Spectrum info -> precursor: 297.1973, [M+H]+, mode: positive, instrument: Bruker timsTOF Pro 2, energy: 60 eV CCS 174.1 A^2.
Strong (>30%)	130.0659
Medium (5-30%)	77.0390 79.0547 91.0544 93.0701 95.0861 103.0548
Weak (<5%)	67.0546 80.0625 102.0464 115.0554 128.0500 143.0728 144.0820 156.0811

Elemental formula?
C19H24N2O
Structural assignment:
CN(C(=O)CCc1ccc2[nH]ccc2c1)C(C1CC1)C1CC1
